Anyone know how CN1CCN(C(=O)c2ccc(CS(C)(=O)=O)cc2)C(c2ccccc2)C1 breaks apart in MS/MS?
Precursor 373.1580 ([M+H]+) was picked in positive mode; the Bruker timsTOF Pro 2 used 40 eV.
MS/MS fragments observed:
m/z 240.0698=0.10 C11H14NO3S+ / 197.0277=0.07 C9H9O3S+ / 175.0999=0.03 C11H13NO+ / 161.0841=1.00 C10H11NO+ / 134.0970=0.10 C9H12N+ / 118.0421=0.18 C8H6O+ / 90.0469=0.03 C7H6+
Ion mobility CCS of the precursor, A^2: 193.9
